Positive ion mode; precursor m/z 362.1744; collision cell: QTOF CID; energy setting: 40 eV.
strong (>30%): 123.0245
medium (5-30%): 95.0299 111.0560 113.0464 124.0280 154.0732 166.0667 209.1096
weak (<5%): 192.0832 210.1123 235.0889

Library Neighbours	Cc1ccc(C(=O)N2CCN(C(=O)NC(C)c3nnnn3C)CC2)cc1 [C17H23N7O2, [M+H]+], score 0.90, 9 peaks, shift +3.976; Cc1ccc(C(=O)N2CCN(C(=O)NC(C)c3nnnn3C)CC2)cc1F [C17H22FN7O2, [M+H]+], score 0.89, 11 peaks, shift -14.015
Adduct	[M+H]+
Formula	C16H20FN7O2
Rdbe	10
Smiles	CC(NC(=O)N1CCN(C(=O)c2cccc(F)c2)CC1)c1nnnn1C
